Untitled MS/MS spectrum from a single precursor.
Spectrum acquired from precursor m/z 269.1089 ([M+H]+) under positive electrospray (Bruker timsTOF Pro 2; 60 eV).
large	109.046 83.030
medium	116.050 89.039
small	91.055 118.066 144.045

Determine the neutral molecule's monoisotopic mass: 268.1012
Q: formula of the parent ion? C16H14FN2O+
Which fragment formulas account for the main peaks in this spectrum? 109.046 C7H6F+
Label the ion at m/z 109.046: C7H6F+
Q: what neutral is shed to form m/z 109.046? C9H8N2O
Diagnostic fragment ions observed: 109.046 = fluorobenzyl
Which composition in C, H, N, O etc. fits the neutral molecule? C16H13FN2O
Anyone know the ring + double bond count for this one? 11
Substructure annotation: amide, benzene ring, indole, aryl fluoride
Annotation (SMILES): O=C(NCc1ccc(F)cc1)c1ccc2cc[nH]c2c1
